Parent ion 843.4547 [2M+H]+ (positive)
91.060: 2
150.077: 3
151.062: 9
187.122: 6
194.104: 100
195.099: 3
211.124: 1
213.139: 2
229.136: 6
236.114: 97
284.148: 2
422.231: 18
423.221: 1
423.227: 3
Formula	C22H27N7O2
Fragments	236.114 C10H14N5O2+, 194.104 C8H12N5O+, 187.122 C12H15N2+, 151.062 C6H7N4O+, 150.077 C6H8N5+
Smiles	Cc1nn(Cc2ccccc2)c(C)c1C1COCCN1C(=O)c1nc2n(n1)CCCN2
Instrument	Bruker timsTOF Pro 2
Collision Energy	60 eV
Ccs	279.0
